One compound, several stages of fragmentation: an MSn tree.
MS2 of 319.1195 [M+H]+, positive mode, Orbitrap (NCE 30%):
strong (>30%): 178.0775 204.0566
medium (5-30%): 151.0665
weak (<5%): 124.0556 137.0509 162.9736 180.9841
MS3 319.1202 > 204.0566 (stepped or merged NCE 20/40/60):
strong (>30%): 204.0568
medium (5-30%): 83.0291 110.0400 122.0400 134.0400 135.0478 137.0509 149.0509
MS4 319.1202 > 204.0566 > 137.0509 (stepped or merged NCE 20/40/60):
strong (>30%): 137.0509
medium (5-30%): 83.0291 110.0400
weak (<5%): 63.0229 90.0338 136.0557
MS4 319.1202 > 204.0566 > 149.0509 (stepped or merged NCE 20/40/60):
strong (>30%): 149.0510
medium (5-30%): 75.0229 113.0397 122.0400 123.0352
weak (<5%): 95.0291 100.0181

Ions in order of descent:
C15H16FN4O3+ -(C5H9NO2)-> C10H7FN3O+ -(C2HNO)-> C8H6FN2+
Predicted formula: C15H15FN4O3. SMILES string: O=C(Nc1ccnn1-c1ccc(F)cc1)NC1CC(C(=O)O)C1.
